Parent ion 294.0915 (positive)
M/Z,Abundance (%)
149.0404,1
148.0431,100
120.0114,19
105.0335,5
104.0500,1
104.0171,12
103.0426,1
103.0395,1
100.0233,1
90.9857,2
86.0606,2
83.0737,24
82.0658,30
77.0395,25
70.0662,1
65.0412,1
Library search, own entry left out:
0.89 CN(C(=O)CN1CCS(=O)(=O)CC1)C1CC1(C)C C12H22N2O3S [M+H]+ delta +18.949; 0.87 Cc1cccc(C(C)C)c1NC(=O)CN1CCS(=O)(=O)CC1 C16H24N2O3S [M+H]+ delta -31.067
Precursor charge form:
[M+H]+
Formula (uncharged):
C13H15N3O3S
Give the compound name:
4-[(5-phenyl-1,2,4-oxadiazol-3-yl)methyl]-1lambda6-thiomorpholine-1,1-dione
Putative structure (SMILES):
O=S1(=O)CCN(Cc2noc(-c3ccccc3)n2)CC1
Instrument:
Bruker timsTOF Pro 2
Collision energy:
60 eV
Collision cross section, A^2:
167.6
